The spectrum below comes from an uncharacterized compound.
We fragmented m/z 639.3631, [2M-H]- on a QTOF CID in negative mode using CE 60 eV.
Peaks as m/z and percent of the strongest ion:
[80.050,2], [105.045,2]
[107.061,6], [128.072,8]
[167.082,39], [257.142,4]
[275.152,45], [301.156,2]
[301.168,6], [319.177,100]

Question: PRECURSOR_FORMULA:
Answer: C32H47N8O6-
Question: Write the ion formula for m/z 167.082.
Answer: C8H11N2O2-
Question: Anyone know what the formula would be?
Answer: C16H24N4O3
Question: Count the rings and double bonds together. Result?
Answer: 7
Question: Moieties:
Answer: amide, pyrazole
Question: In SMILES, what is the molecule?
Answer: CNC(=O)C1(NC(=O)c2n[nH]c3c2CC(C)OC3C)CCCC1
